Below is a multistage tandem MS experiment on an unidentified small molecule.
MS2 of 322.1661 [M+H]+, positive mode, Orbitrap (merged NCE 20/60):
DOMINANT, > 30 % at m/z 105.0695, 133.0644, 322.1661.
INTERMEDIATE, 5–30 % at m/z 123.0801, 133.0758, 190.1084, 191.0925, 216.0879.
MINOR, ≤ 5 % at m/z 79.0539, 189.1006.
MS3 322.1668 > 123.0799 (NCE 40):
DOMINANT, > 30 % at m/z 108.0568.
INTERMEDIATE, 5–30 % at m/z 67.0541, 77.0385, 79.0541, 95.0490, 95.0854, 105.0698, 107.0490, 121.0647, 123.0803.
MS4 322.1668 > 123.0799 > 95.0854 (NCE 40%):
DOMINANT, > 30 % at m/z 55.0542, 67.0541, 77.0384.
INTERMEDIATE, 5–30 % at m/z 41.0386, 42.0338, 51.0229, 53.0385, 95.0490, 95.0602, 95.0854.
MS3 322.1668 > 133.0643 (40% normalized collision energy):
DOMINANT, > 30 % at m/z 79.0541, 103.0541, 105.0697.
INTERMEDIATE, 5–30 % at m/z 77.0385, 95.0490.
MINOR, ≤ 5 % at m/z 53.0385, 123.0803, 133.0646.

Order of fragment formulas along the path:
C18H20N5O+ -(C9H11N5)-> C9H9O+
1. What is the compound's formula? C18H19N5O
2. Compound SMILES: Cc1ccc(C)c(C(=O)Nc2cnc(-n3nc(C)cc3C)nc2)c1
